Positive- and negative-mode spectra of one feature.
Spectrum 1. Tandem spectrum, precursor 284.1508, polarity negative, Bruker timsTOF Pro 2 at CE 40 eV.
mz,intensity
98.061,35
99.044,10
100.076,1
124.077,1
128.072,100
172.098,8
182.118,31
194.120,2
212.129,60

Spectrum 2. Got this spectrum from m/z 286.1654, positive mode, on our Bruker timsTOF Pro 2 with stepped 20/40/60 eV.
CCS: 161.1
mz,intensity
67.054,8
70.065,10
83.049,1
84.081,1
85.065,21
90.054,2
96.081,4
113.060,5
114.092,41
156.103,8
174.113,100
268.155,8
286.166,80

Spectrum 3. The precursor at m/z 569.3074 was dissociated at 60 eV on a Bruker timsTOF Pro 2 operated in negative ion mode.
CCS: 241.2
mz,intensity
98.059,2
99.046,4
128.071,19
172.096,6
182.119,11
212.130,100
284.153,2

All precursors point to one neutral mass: 285.1581 from 284.1508 as [M-H]-; 285.1581 from 286.1654 as [M+H]+; 285.1573 from 569.3074 as [2M-H]-.
Q: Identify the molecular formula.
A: C14H23NO5
Q: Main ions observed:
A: from the [M+H]+ precursor, 268.155 C14H22NO4+, 174.113 C8H16NO3+, 114.092 C6H12NO+, 85.065 C5H9O+, 70.065 C4H8N+
Q: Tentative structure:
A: O=C(O)CCN(CC1CCCO1)C(=O)C1CCCOC1
